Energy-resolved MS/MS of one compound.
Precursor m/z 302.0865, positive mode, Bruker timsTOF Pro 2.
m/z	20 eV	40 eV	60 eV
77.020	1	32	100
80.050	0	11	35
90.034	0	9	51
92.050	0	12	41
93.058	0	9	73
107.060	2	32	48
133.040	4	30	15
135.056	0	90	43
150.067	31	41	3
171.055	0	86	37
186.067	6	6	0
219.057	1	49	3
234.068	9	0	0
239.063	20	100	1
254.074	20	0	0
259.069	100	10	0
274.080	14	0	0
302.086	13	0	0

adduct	[M+H]+
fragments	92.050 C6H6N+, 90.034 C6H4N+, 77.020 C3H3F2+
formula	C11H10F3N5O2
smiles	O=C(CCC(F)(F)F)Nc1ccc(-n2nn[nH]c2=O)cc1
